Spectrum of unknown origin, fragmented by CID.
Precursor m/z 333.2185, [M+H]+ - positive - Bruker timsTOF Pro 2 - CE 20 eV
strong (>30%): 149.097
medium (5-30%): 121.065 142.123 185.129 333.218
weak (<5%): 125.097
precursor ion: C19H29N2O3+
formula: C19H28N2O3
rdbe: 7
groups: methoxy; urea; benzene ring
smiles: CCC(NC(=O)NC1C2CCOC2C1(C)C)c1ccccc1OC
name: 3-{7,7-dimethyl-2-oxabicyclo[3.2.0]heptan-6-yl}-1-[1-(2-methoxyphenyl)propyl]urea
